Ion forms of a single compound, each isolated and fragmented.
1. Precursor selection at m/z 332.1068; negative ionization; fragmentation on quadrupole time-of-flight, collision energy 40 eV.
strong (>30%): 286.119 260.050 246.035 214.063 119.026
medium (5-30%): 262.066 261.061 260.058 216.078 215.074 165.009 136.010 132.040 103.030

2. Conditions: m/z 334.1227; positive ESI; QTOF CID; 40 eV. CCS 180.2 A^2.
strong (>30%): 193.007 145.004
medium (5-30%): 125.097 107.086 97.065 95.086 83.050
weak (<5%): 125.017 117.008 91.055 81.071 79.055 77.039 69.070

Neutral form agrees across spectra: 333.1141 from 332.1068 as [M-H]-, 333.1154 from 334.1227 as [M+H]+.
{"formula": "C16H19N3O3S", "fragments": "from the [M+H]+ precursor, 193.007 C8H5N2O2S+, 145.004 C7HN2O2+, 125.097 C8H13O+, 107.086 C8H11+, 95.086 C7H11+", "smiles": "CSc1[nH]c(=O)c(C(=O)NC2C3CCOC3C2(C)C)cc1C#N"}
